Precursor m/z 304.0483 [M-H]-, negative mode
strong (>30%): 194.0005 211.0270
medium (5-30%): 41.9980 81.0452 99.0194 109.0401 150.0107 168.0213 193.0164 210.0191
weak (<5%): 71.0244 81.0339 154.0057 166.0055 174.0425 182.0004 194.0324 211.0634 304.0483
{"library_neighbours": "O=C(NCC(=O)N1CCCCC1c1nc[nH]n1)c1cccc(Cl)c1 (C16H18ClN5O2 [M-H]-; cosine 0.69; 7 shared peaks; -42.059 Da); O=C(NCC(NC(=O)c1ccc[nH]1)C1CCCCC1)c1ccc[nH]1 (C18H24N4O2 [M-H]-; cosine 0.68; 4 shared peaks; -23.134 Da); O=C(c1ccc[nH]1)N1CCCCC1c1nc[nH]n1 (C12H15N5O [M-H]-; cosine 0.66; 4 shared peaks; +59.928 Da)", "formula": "C14H12ClN3O3", "diagnostic_ions": "41.9980 = cyanate", "smiles": "O=C(CNC(=O)c1ccc(Cl)cc1)NN=Cc1ccoc1", "instrument": "Orbitrap ID-X", "collision_energy": "30% (normalized)"}
